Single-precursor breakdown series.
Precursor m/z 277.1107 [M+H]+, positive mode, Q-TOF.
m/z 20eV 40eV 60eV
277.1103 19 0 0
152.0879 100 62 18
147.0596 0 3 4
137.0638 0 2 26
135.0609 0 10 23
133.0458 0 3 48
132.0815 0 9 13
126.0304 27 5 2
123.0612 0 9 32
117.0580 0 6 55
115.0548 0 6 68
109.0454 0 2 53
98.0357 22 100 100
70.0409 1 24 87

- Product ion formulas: 152.0879 C9H11FN+, 137.0638 C8H8FN+, 135.0609 C9H8F+, 133.0458 C9H6F+, 126.0304 C4H4N3O2+, 123.0612 C8H8F+, 109.0454 C7H6F+, 70.0409 C2H4N3+
- Molecular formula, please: C13H13FN4O2
- Deduced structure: O=C(Cn1cn[nH]c1=O)N1CCc2cccc(F)c2C1
